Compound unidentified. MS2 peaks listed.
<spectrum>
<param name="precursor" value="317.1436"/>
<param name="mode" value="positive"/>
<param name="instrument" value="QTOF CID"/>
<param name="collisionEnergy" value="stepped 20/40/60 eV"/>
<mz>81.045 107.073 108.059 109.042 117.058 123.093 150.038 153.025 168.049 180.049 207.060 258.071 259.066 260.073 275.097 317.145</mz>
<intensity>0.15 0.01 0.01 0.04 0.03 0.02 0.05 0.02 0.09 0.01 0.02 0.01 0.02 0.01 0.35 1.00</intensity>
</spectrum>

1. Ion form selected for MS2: [M+H]+
2. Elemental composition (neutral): C16H20N4OS
3. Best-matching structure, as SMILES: c1cc(Cc2nc3scc(C(C)C)c3c(=O)[nH]2)nn1C(C)C
4. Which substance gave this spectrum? 5-(propan-2-yl)-2-{[1-(propan-2-yl)-1H-pyrazol-3-yl]methyl}-3H,4H-thieno[2,3-d]pyrimidin-4-one
